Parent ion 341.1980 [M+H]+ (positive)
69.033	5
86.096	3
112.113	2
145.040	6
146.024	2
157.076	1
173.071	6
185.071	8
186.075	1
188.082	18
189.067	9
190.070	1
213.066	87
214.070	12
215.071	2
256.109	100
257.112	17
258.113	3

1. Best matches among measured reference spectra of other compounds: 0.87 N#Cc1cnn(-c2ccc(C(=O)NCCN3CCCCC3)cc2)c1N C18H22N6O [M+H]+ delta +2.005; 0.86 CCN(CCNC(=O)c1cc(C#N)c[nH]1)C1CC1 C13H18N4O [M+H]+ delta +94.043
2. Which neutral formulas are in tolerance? C19H24N4O2 (+2.3 ppm), C17H34Cl2O2 (-8.4 ppm), C13H29ClN4O4 (+8.8 ppm); 37 CHNOPSFCl formulas within 10 ppm
3. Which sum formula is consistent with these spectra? C19H24N4O2
4. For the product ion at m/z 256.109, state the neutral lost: C5H11N
5. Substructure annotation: amide; tertiary amine; benzene ring
6. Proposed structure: CCN(CCNC(=O)c1cccc(-c2noc(C3CC3)n2)c1)C1CC1
7. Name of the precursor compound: N-{2-[cyclopropyl(ethyl)amino]ethyl}-3-(5-cyclopropyl-1,2,4-oxadiazol-3-yl)benzamide
8. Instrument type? Bruker timsTOF Pro 2
9. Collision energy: 40 eV
10. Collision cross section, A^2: 192.4
